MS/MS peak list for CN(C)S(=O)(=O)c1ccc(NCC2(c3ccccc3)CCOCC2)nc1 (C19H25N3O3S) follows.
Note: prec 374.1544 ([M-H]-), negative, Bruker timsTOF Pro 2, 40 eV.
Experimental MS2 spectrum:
<pre>
105.0457 / 34 = C6H5N2-
159.0801 / 2 = C11H11O-
161.0967 / 27 = C11H13O-
169.0076 / 100 = C6H5N2O2S-
374.1517 / 3 = C19H24N3O3S-
</pre>
